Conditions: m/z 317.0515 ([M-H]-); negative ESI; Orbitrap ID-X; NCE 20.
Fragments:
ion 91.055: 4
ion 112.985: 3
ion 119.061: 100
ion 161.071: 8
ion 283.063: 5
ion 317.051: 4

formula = C16H15ClN2OS
smiles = O=C(CSCc1ccc(Cl)cc1)NN=Cc1ccccc1
name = N'-benzylidene-2-[(4-chlorobenzyl)sulfanyl]acetohydrazide
